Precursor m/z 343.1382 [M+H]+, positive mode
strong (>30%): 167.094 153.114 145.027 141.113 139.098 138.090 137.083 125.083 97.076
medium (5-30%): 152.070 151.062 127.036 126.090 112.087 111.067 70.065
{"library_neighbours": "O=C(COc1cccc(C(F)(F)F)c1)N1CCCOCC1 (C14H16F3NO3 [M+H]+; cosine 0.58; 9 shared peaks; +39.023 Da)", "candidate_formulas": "C15H17F3N4O2 (+1.6 ppm), C13H14N10O2 (+2.3 ppm), C11H13F3N10 (+9.5 ppm); 68 CHNOPSFCl formulas within 10 ppm", "formula": "C15H17F3N4O2", "precursor_ion": "C15H18F3N4O2+", "fragments": "152.070 C8H10NO2+, 151.062 C6H7N4O+, 145.027 C7H4F3+, 141.113 C6H13N4+, 139.098 C6H11N4+, 127.036 C7H5F2+, 125.083 C5H9N4+, 111.067 C4H7N4+", "smiles": "CC(C)c1nc(NC(=O)COc2ccc(C(F)(F)F)cc2)n(C)n1", "instrument": "Bruker timsTOF Pro 2", "collision_energy": "60 eV", "ccs": "182.8"}
